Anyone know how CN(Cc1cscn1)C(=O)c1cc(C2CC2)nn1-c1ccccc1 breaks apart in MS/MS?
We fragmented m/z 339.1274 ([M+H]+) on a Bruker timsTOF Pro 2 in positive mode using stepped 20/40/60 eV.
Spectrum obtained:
mass/charge	Int.
77.0387	41
98.0062	110
116.0501	55
155.0631	52
156.0782	34
168.0688	60
182.0846	37
211.0875	999
308.0857	315
339.1280	344
CCS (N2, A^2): 179.8
